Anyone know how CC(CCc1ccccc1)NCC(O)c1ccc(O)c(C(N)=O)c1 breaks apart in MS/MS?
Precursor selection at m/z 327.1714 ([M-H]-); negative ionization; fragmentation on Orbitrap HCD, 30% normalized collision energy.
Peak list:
# m/z	Intensity
41.9980	10
132.0447	7
149.0474	3
176.0581	19
266.1539	6
291.1490	15
309.1595	100
327.1701	26
